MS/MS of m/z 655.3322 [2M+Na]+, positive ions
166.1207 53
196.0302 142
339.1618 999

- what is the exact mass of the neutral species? 316.1711
- Molecular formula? C14H22F2N4O2
- Instrument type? Bruker timsTOF Pro 2
- CE: 60 eV
- Collision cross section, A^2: 246.0
